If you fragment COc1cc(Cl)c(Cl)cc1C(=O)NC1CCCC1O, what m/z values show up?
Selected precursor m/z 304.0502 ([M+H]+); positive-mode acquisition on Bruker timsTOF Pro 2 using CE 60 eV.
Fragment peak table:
strong (>30%): 159.9485
medium (5-30%): 96.9843 108.9844 111.0002 131.9533 144.9615 187.9435 202.9669
